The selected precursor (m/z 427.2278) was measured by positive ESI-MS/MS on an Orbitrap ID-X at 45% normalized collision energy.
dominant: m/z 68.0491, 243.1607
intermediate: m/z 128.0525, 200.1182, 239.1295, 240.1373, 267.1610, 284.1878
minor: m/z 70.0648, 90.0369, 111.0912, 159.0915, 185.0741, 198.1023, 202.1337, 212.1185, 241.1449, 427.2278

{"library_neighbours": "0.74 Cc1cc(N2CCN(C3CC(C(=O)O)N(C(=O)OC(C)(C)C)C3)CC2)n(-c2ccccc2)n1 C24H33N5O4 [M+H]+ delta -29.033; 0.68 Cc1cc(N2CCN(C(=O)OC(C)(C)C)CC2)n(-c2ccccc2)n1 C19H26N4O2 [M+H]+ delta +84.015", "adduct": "[M+H]+", "candidate_formulas": "C20H39ClO5S (-0.4 ppm), C22H30N6OS (+0.8 ppm), C20H37Cl2FN2O2 (-2.6 ppm); 52 CHNOPSFCl formulas within 5 ppm", "formula": "C22H30N6OS", "fragments": "284.1878 C16H22N5+; 267.1610 C16H19N4+; 243.1607 C14H19N4+; 239.1295 C14H15N4+; 200.1182 C12H14N3+; 128.0525 C6H10NS+; 90.0369 C3H8NS+; 68.0491 C4H6N+", "class": "Amino acids, peptides, and analogues", "groups": "amide; secondary amine; tertiary amine; thioether; benzene ring; piperazine; pyrrolidine", "smiles": "Cc1cc(N2CCN(C3CNC(C(=O)N4CCSC4)C3)CC2)n(-c2ccccc2)n1", "name": "Teneligliptin"}
